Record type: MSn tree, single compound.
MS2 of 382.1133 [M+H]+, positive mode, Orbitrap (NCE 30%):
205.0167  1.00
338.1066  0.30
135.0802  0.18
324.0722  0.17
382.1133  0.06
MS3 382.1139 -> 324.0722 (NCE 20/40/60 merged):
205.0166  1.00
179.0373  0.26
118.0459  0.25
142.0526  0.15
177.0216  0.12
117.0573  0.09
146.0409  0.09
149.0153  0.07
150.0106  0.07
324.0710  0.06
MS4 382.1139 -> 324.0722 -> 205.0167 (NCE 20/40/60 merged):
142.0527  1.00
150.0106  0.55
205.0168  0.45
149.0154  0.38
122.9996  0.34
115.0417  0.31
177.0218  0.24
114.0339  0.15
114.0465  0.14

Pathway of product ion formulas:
C19H18BClN3O3+ -(C3H6O)-> C16H12BClN3O2+ -(C6H6BNO)-> C10H6ClN2O+
What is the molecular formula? C19H17BClN3O3
Q: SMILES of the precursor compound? CC1(C)OB(O)c2cc(NC(=O)c3ccc(-n4cccn4)cc3Cl)ccc21
